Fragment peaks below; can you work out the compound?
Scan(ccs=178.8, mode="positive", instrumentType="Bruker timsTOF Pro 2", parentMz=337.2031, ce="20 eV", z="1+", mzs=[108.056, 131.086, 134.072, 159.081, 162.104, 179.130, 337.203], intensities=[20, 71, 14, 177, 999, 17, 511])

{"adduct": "[M+H]+", "fragments": "162.104 C9H12N3+, 159.081 C11H11O+, 131.086 C10H11+", "formula": "C20H24N4O", "rdbe": "11", "smiles": "CC1(c2ccccc2C(=O)NC2CCCN(c3ncccn3)C2)CC1", "name": "2-(1-methylcyclopropyl)-N-[1-(pyrimidin-2-yl)piperidin-3-yl]benzamide"}
